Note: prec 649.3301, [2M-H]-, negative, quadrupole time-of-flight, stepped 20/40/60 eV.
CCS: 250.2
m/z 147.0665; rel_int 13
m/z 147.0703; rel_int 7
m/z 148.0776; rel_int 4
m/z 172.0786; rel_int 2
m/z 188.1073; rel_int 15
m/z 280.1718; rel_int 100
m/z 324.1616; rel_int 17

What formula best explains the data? C20H23NO3
SMILES: CC(C)C(c1ccccc1)N(C)C(=O)c1cccc(CC(=O)O)c1
